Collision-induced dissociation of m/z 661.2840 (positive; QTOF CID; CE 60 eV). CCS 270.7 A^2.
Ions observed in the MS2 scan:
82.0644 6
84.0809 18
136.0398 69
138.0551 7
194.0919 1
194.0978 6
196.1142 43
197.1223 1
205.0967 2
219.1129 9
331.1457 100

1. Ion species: [2M+H]+
2. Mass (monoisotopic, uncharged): 330.1380
3. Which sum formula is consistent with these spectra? C18H19FN2O3
4. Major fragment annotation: 331.1457 C18H20FN2O3+, 136.0398 C7H6NO2+, 84.0809 C5H10N+
5. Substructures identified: amide; benzene ring; pyridine; piperidine; aryl fluoride
6. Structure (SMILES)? Cc1cc(=O)[nH]cc1C(=O)N1CCC(Oc2ccccc2F)CC1
